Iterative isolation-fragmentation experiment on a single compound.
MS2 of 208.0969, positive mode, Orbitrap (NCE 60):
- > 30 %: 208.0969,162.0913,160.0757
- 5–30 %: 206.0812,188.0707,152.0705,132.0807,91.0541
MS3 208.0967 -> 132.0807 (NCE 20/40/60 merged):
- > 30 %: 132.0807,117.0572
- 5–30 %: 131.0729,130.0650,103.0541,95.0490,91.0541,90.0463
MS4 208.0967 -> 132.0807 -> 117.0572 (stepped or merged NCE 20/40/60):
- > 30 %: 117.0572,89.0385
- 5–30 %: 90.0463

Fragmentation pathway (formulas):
C11H14NO3+ -(C2H4O3)-> C9H10N+ -(CH3)-> C8H7N+
Adduct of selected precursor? [M+H]+
Predicted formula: C11H13NO3
Chemical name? 2-methyl-1-oxo-1,2,5,6,7,8-hexahydroisoquinoline-4-carboxylic acid
Putative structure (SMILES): Cn1cc(C(=O)O)c2c(c1=O)CCCC2
